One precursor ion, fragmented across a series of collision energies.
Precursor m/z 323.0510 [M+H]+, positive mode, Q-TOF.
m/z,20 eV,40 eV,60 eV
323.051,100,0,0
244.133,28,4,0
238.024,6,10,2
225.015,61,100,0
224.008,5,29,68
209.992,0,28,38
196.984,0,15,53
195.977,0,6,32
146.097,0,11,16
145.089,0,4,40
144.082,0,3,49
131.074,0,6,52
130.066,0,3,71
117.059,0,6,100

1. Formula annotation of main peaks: 244.133 C13H16N4O+, 238.024 C11H13BrN+, 225.015 C10H12BrN+, 224.008 C10H11BrN+, 209.992 C9H9BrN+, 196.984 C8H8BrN+, 195.977 C8H7BrN+, 146.097 C10H12N+
2. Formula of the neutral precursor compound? C13H15BrN4O
3. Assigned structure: O=c1nc(CN2CCCCc3cc(Br)ccc32)[nH][nH]1
